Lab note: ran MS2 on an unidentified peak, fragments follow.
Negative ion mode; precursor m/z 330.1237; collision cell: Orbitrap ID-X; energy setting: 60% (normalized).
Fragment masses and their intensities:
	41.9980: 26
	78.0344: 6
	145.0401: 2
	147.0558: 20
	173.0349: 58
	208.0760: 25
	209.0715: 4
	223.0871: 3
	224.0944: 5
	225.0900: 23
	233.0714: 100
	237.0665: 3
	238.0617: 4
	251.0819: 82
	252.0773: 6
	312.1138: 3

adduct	[M-H]-
neutral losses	C6H6 (benzene) to 252.0773
formula	C20H17N3O2
rdbe	14
smiles	c1(C(=O)Nc2ccc(NC(=O)c3ccccc3)c(C)c2)ccncc1
